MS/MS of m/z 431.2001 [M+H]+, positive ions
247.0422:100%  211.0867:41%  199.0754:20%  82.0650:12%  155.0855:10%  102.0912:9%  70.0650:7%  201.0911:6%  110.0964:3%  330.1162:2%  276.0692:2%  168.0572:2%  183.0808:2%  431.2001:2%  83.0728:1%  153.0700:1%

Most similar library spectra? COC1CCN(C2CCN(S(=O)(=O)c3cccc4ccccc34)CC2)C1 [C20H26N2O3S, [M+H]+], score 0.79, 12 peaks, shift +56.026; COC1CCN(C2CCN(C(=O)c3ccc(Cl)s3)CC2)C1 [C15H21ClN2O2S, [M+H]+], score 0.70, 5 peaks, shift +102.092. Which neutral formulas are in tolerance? C23H30N2O4S (+0.5 ppm), C18H28ClF5N4 (+1.3 ppm), C24H26N6S (-2.7 ppm), C25H31ClO4 (+4.0 ppm); 76 CHNOPSFCl formulas within 5 ppm. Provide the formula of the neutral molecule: C23H30N2O4S. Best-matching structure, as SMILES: COC1CCN(C2CCN(S(=O)(=O)c3ccc(Oc4cccc(C)c4)cc3)CC2)C1. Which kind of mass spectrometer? Orbitrap ID-X. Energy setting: NCE 45.
